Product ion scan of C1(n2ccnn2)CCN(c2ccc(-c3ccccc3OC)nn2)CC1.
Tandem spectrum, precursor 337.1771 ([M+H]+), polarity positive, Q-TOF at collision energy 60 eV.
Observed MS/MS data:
214.0977 = 100
131.0495 = 98
199.0741 = 95
198.0666 = 72
171.0570 = 69
224.0821 = 59
146.0605 = 56
